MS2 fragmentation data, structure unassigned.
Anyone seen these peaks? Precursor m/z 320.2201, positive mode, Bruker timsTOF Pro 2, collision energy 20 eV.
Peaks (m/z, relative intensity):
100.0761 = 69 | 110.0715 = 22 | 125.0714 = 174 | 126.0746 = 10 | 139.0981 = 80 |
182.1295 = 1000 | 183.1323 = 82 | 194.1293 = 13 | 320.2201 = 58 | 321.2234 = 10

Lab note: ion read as [M+H]+, so M = 320.2201 - 1.0073 = 319.2128 Da.
Candidate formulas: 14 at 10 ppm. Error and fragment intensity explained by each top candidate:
C12H26FN7O2 -1.2 ppm, 92%
C15H25N7O +2.4 ppm, 93%
C13H30N5O2P -2.8 ppm, 92%
C19H29NO3 -6.0 ppm, 81%
C12H29N7OS -8.2 ppm, 92%
Of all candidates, C15H25N7O explains the product ions best (+2.4 ppm, RDBE 7).
Fragment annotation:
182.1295 C9H16N3O+, loss of C6H10N4
139.0981 C6H11N4+, loss of C9H15N3O
125.0714 C6H9N2O+, loss of C9H17N5
100.0761 C5H10NO+, loss of C10H16N6; methylene-morpholinium
Annotation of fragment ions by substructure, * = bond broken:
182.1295 *C1OCCN(C)C1c1cncn1C
139.0981 *CNCc1cnn(CC)n1
125.0714 *NCC1OCCN(C)C1*
100.0761 *C1OCCN(C)C1*
In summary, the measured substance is CCn1ncc(CNCC2OCCN(C)C2c2cncn2C)n1, of composition C15H25N7O.
